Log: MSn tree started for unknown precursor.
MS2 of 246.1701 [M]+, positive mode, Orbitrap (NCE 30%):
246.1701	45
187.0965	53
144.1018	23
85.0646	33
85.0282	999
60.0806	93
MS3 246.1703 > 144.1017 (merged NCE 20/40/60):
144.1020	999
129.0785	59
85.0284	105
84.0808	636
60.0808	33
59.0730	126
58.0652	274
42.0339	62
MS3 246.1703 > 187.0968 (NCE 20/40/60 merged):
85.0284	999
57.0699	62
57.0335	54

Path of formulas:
C12H24NO4+ -(C5H10O2)-> C7H14NO2+
C12H24NO4+ -(C3H9N)-> C9H15O4+
Question: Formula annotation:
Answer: C12H24NO4+
Question: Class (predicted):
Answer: Fatty acid esters
Question: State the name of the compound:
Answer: Valerylcarnitine
Question: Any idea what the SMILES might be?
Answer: CCCCC(=O)OC(CC(=O)O)C[N+](C)(C)C
